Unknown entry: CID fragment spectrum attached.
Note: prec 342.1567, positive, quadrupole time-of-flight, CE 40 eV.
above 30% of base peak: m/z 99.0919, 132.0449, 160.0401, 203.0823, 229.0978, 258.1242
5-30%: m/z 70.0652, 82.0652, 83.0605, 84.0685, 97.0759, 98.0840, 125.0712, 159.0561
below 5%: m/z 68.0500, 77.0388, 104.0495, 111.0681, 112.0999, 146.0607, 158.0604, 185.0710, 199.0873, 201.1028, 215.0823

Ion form [M+H]+; neutral M computed as 342.1567 - 1.0073 = 341.1494.
Within 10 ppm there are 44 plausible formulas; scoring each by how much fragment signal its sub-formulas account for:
C17H19N5O3 +1.9 ppm, 100%
C12H20ClN9O +4.4 ppm, 99%
C11H20N9O2P +4.9 ppm, 100%
Candidate C17H19N5O3 preferred (+1.9 ppm, RDBE 11); candidates such as C11H20N9O2P achieve the same coverage only with more heteroatom kinds.
Breaking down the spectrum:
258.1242 C14H16N3O2+, loss of C3H4N2O
229.0978 C13H13N2O2+, loss of C4H7N3O
203.0823 C11H11N2O2+, loss of C6H9N3O
160.0401 C9H6NO2+, loss of C8H14N4O
99.0919 C5H11N2+, loss of C12H9N3O3
Everything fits Cc1nc(CN2CCN(C(=O)Cc3noc4ccccc34)CC2)no1, a C17H19N5O3 molecule.
